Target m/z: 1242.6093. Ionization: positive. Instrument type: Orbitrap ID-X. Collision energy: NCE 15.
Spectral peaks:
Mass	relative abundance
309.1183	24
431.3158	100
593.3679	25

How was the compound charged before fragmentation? [M+NH4]+
Neutral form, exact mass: 1224.5775
Precursor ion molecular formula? C57H96NO28+
Product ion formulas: 593.3679 C33H53O9+; 309.1183 C12H21O9+
What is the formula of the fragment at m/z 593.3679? C33H53O9+
Precursor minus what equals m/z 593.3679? C24H43NO19
Neutral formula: C57H92O28
Count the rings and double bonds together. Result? 12
State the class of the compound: Steroids and steroid derivatives / Steroidal glycosides
Where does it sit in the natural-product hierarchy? Terpenoids / Steroids
Detected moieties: alcohol, glycoside, steroid-type tetracycle
Resolved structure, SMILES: CC1OC(OC2C(CO)OC(OC3CCC4(C)C(=CCC5C4CCC4(C)C5CC5OC6(CCC(C)(COC7OC(CO)C(O)C(O)C7O)O6)C(C)C54)C3)C(OC3OC(CO)C(O)C(OC4OC(CO)C(O)C(O)C4O)C3O)C2O)C(O)C(O)C1O
Which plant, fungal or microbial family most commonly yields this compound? Poaceae
